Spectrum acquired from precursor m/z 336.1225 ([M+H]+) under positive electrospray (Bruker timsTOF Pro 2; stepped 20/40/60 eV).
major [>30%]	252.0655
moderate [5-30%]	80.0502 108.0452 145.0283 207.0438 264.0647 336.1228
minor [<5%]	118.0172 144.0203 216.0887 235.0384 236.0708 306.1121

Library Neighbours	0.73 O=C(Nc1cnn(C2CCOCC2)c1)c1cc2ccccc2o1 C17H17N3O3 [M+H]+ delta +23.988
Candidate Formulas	C15H18ClN5O2 (+1.0 ppm), C9H22FN3O7S (-3.1 ppm), C10H18FN7O3S (-7.1 ppm), C14H23FNO3PS (+9.5 ppm); 68 CHNOPSFCl formulas within 10 ppm
Formula	C15H18ClN5O2
Rdbe	9
Groups	pyridine, pyrimidine, aryl chloride
Smiles	Nc1ncnc(NCc2ccnc(OC3CCOCC3)c2)c1Cl
Name	5-chloro-N4-{[2-(oxan-4-yloxy)pyridin-4-yl]methyl}pyrimidine-4,6-diamine
